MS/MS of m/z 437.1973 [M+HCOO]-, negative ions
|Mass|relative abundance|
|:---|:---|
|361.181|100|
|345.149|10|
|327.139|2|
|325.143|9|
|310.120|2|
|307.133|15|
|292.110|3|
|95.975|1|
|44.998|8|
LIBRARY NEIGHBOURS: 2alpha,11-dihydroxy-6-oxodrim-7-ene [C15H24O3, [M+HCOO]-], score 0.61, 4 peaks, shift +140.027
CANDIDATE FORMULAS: C17H30ClFN4O3 (+0.1 ppm), C25H28O4 (+0.9 ppm), C22H29FO5 (-2.1 ppm), C18H25F5N4 (-2.1 ppm); 40 CHNOPSFCl formulas within 5 ppm
FORMULA: C22H29FO5
RDBE: 8
GROUPS: ketone, alcohol, steroid-type tetracycle
SMILES: CC12CC(O)C3(F)C(CCC4=CC(=O)C=CC43C)C1CC(C)C2(O)C(=O)CO
INSTRUMENT: Orbitrap ID-X
COLLISION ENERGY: 30% (normalized)
